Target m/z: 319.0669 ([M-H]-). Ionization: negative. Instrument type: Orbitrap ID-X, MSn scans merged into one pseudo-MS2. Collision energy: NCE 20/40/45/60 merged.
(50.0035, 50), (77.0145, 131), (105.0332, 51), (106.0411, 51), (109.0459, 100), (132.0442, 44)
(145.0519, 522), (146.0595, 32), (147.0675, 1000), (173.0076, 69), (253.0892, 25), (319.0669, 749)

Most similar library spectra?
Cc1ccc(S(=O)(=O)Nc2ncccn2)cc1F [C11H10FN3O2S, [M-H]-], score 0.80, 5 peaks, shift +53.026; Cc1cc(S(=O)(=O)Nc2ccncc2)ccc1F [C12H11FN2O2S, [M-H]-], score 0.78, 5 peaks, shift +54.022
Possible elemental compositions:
C14H13FN4O2S (-0.5 ppm), C14H19ClFO3P (-0.8 ppm), C9H16F4N4S2 (-3.4 ppm), C12H20Cl2F2O3 (-4.9 ppm); 40 CHNOPSFCl formulas within 5 ppm
Which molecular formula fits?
C14H13FN4O2S
Composition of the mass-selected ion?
C14H12FN4O2S-
Proposed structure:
c1cc(S(=O)(=O)Nc2cccn3nc(C)nc23)cc(C)c1F
Putative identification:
4-FLUORO-3-METHYL-N-{2-METHYL-[1,2,4]TRIAZOLO[1,5-A]PYRIDIN-8-YL}BENZENE-1-SULFONAMIDE
